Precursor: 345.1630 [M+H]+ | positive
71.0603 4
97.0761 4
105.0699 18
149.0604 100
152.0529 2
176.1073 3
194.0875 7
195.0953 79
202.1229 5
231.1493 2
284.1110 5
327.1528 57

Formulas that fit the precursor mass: C19H24N2O2S (-0.4 ppm), C18H26ClFO3 (+0.8 ppm), C17H26FO4P (+1.3 ppm); 29 CHNOPSFCl formulas within 5 ppm. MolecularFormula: C19H24N2O2S. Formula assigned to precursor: C19H25N2O2S+. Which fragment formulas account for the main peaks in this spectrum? 327.1528 C19H23N2OS+, 195.0953 C10H15N2S+, 105.0699 C8H9+. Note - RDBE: 9. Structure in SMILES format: Cc1cccc(CC(=O)N2CCN(CC(O)c3cccs3)CC2)c1. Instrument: Orbitrap ID-X. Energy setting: 30% (normalized).
